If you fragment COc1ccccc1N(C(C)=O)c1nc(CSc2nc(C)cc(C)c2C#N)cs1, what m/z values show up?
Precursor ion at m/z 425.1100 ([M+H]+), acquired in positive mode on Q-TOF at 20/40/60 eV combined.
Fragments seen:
{219.0594, 100} C11H11N2OS+, {204.0358, 63} C10H8N2OS+, {425.1113, 53} C21H21N4O2S2+, {261.0696, 36}, {383.1001, 13} C19H19N4OS2+, {128.0171, 7}, {107.0500, 7} C7H7O+, {188.0406, 6} C10H8N2S+, {221.0564, 6}, {186.0794, 6}, {100.0222, 5} C4H6NS+, {134.0584, 4} C8H8NO+
